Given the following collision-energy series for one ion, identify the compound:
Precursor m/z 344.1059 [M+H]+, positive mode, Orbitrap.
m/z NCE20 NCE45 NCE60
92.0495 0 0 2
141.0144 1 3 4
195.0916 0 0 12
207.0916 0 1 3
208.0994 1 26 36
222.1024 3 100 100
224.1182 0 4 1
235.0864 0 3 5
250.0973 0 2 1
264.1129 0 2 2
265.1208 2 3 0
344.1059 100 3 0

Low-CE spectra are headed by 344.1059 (C17H18N3O3S+); high-CE spectra are headed by 222.1024 (C14H12N3+).
FORMULA	C17H17N3O3S
SMILES	c1nc2ccccc2n1-c1ccc(CNC(=O)CS(C)(=O)=O)cc1
